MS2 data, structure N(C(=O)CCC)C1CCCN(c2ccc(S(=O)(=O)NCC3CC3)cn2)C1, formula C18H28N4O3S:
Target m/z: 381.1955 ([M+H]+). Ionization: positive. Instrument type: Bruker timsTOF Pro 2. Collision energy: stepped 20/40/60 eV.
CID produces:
-----
    82.0662 <4> = C5H8N+
    99.0927 <3> = C5H11N2+
    131.0612 <3> = C8H7N2+
    132.0741 <5>
    154.1235 <2> = C9H16NO+
    159.0927 <14> = C10H11N2+
    160.1002 <14> = C10H12N2+
    169.1343 <7> = C9H17N2O+
    175.0875 <12>
    177.1027 <4>
    186.0342 <9>
    192.1139 <3>
    212.0497 <10>
    240.0810 <40>
    246.1612 <14> = C14H20N3O+
    262.1556 <6>
    266.0965 <3> = C12H16N3O2S+
    294.1280 <34> = C14H20N3O2S+
    310.1229 <21> = C14H20N3O3S+
    381.1962 <100> = C18H29N4O3S+
-----
